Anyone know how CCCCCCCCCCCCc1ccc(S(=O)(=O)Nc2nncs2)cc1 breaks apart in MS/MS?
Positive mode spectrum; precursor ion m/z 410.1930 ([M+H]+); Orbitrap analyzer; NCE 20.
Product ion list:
strong (>30%): 91.0538 [C7H7+] 410.1935 [C20H32N3O2S2+]
medium (5-30%): 57.0696 [C4H9+] 81.0697 [C6H9+] 105.0697 [C8H9+] 123.0259 [C7H7S+] 139.0208 [C7H7OS+] 161.0417 [C10H9S+] 163.0571 [C10H11S+] 175.0571 [C11H11S+] 179.0519 [C10H11OS+] 242.0622 251.0677
